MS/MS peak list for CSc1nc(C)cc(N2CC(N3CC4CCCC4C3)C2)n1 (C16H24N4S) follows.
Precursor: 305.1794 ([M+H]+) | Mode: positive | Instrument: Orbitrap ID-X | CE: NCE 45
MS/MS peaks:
# +++ (over 30%)
168.0589 124.1117 196.0904
# ++ (5 to 30%)
150.1276 136.1119 194.0747 139.0321 150.1023 305.1807
# + (up to 5%)
182.0748 263.1444 81.0696
